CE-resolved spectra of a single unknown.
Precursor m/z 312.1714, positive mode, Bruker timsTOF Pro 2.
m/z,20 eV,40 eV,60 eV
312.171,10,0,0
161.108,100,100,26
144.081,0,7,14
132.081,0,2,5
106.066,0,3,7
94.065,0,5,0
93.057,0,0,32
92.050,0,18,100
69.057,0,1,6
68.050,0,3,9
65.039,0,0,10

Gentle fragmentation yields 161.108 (C10H13N2+) as the main ion, while stronger fragmentation makes 92.050 (C6H6N+) the main ion.
Which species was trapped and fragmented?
[M+H]+
What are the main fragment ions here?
161.108 C10H13N2+, 144.081 C10H10N+, 93.057 C6H7N+, 92.050 C6H6N+
Best-fit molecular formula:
C18H21N3O2
What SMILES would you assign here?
COc1ccc(NC(=O)C2CCCN2Cc2ccccn2)cc1
